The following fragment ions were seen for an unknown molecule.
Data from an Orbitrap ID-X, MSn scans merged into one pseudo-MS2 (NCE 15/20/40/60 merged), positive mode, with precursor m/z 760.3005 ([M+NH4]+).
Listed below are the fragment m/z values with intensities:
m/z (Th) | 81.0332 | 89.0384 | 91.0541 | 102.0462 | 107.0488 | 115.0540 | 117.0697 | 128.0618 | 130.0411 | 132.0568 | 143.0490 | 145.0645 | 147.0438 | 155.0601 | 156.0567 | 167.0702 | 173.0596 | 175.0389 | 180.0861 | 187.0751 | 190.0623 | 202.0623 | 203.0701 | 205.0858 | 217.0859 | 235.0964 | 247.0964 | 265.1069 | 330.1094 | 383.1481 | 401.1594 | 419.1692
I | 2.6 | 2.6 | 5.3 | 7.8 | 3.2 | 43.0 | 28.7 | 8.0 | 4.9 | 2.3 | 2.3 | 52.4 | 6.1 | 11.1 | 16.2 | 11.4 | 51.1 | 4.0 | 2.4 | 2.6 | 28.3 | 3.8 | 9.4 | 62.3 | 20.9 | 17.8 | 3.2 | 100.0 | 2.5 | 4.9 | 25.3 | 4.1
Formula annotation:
C34H46O18
Which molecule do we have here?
Liriodendrin
What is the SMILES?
COc1cc(C2OCC3C(c4cc(OC)c(OC5OC(CO)C(O)C(O)C5O)c(OC)c4)OCC23)cc(OC)c1OC1OC(CO)C(O)C(O)C1O
